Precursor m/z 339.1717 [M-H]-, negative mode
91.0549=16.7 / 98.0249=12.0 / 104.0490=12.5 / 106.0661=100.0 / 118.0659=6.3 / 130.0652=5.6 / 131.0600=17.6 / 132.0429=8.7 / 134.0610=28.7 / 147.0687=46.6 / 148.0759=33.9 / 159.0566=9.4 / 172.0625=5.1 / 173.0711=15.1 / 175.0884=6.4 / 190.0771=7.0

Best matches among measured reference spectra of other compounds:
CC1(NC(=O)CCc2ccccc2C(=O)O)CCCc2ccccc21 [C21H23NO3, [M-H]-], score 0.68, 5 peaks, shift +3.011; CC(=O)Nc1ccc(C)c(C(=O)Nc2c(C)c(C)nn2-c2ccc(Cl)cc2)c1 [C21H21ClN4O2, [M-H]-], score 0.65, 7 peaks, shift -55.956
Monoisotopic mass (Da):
340.1787
Which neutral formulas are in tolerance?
C20H24N2O3 (+0.8 ppm), C10H22F2N8O3 (+2.0 ppm), C13H29FN4OS2 (+6.7 ppm), C14H29ClN2O5 (+7.3 ppm); 42 CHNOPSFCl formulas within 10 ppm
Give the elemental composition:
C20H24N2O3
What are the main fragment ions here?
148.0759 C9H10NO-, 147.0687 C9H9NO-, 134.0610 C8H8NO-, 131.0600 C8H7N2-, 106.0661 C7H8N-
Molecular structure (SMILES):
CC(=O)Nc1ccc(C)c(C(=O)NC(C)C(O)Cc2ccccc2)c1
Instrument:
Bruker timsTOF Pro 2
Collision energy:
60 eV
CCS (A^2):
186.1
